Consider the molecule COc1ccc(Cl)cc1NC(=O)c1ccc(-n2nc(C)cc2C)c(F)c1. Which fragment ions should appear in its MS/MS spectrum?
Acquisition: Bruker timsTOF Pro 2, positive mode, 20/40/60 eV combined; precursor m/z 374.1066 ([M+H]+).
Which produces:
peaks <- data.frame(mz = c(148.056, 169.077, 189.083, 190.091, 217.078, 330.081, 331.089, 342.081, 359.084, 374.108),
  intensity = c(8, 3, 8, 56, 52, 5, 8, 12, 3, 100))
Collision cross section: 196.5
